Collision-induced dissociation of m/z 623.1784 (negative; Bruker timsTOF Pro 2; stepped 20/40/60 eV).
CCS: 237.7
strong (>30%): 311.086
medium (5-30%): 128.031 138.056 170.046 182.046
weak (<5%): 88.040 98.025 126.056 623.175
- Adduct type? [2M-H]-
- Chemical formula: C14H14F2N2O4
- Assign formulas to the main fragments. 182.046 C8H8NO4-; 170.046 C7H8NO4-; 138.056 C7H8NO2-; 126.056 C6H8NO2-
- Write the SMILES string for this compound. CC(NC(=O)C1CC(=O)N(c2ccc(F)cc2F)C1)C(=O)O
